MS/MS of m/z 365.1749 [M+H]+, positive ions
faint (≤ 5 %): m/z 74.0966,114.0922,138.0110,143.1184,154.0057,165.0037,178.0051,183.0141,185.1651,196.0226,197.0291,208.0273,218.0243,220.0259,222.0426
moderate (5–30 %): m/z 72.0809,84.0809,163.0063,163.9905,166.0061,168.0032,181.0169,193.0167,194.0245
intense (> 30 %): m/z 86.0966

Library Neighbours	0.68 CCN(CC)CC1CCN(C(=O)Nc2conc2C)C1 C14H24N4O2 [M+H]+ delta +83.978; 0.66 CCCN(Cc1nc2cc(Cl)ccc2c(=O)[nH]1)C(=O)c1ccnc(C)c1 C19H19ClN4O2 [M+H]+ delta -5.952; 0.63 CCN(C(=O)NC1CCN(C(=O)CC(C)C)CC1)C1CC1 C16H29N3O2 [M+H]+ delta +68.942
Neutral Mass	364.1666
Candidate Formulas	C18H25ClN4O2 (+2.8 ppm), C18H33ClOS2 (+4.1 ppm), C17H33O2PS2 (+4.6 ppm); 70 CHNOPSFCl formulas within 10 ppm
Formula	C18H25ClN4O2
Fragments	181.0169 C8H6ClN2O+, 163.0063 C8H4ClN2+, 86.0966 C5H12N+, 84.0809 C5H10N+, 72.0809 C4H10N+
Smiles	CCCN(CC(=O)NCC(C)C)Cc1nc2cc(Cl)ccc2c(=O)[nH]1
Instrument	Bruker timsTOF Pro 2
Collision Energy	60 eV
Ccs	191.3
